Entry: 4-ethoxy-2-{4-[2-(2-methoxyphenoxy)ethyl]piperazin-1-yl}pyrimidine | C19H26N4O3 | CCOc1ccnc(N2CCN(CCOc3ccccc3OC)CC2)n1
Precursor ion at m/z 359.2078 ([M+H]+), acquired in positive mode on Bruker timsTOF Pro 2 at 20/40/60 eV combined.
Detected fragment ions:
# m/z | Intensity | Annotation
138.0666 | 100 | C6H8N3O+
359.2088 | 88 | C19H27N4O3+
166.0981 | 45 | C8H12N3O+
164.0823 | 37 | C8H10N3O+
192.1133 | 7 | C10H14N3O+
140.0816 | 7 | C6H10N3O+
112.0507 | 7 | 
95.0244 | 6 | C4H3N2O+
